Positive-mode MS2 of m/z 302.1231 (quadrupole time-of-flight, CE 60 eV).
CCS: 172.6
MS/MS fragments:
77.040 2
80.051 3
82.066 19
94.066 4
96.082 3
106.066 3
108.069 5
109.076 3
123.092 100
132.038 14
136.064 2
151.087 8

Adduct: [M+H]+
Candidate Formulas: C7H20FN7OS2 (+1.1 ppm), C12H14F3N5O (+2.6 ppm), C12H22F3NS2 (+4.1 ppm); 33 CHNOPSFCl formulas within 10 ppm
Formula: C12H14F3N5O
Fragments: 151.087 C8H11N2O+; 109.076 C6H9N2+
Smiles: Cc1nn(C)c(C)c1CC(=O)Nc1cc(C(F)(F)F)n[nH]1
